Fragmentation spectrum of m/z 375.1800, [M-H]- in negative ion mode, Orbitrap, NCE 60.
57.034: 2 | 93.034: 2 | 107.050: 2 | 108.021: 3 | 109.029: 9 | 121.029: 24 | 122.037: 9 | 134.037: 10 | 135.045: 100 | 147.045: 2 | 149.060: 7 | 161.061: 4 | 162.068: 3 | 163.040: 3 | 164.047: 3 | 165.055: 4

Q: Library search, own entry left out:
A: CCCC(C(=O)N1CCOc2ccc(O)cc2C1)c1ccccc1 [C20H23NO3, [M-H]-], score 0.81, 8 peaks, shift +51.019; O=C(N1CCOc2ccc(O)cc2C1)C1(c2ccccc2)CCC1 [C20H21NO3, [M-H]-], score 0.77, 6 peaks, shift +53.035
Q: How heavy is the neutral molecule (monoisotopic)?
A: 376.1886
Q: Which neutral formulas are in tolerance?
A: C16H28F4O5 (0.0 ppm), C17H32F4S2 (-2.3 ppm), C16H32Cl2F2N2O (+3.5 ppm), C21H28O6 (-3.5 ppm), C12H30FN4O6P (-3.8 ppm); 34 CHNOPSFCl formulas within 5 ppm
Q: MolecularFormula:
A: C21H28O6
Q: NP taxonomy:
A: Shikimates and Phenylpropanoids > Diarylheptanoids > Linear diarylheptanoids
Q: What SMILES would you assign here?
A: COc1cc(CCC(O)CC(O)CCc2ccc(O)c(OC)c2)ccc1O
Q: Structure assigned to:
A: 1,7-bis(4-hydroxy-3-methoxyphenyl)heptane-3,5-diol
